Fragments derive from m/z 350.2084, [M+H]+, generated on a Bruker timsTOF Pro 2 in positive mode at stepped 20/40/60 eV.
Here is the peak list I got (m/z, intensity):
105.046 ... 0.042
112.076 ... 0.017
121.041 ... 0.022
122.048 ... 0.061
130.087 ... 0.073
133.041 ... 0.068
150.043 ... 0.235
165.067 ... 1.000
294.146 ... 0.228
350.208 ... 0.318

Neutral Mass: 349.2002
Precursor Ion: C18H28N3O4+
Fragments: 294.146 C14H20N3O4+, 165.067 C8H9N2O2+, 150.043 C7H6N2O2+
Neutral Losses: C4H8 (butene) to 294.146
Formula: C18H27N3O4
Rdbe: 7
Groups: ester, methoxy, urea, pyridine, piperidine
Smiles: COc1ccc(NC(=O)N2CCC(C(=O)OC(C)(C)C)CC2)c(C)n1
